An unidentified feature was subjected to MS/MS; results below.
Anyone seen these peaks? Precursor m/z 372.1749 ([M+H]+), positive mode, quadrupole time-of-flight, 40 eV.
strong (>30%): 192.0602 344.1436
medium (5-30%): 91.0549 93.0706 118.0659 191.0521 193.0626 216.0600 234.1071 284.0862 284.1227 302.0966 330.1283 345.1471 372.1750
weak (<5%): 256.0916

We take [M+H]+, so the intact neutral weighs 372.1749 - 1.0073 = 371.1676 Da.
Taking C20H25N3O2S from the 68 candidates at 10 ppm (+2.4 ppm error, RDBE 10).
Main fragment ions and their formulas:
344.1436 C18H22N3O2S+, loss of ethylene (C2H4)
302.0966 C15H16N3O2S+, loss of C5H10
234.1071 C12H16N3S+, loss of C8H10O2
216.0600 C11H10N3S+, loss of C9H16O2
192.0602 C9H10N3S+, loss of C11H16O2
Bond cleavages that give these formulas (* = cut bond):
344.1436 *Cn1c(SCC2CC3(CCC3)C(=O)O2)nnc1-c1cccc(C)c1
302.0966 *C(=O)OC(*)CSc1nnc(-c2cccc(C)c2)n1CCC
234.1071 *Sc1nnc(-c2cccc(C)c2)n1CCC
192.0602 *Sc1nnc(-c2cccc(C)c2)n1*
Structure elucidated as c1ccc(C)cc1-c1nnc(SCC2CC3(CCC3)C(=O)O2)n1CCC; its formula is C20H25N3O2S.
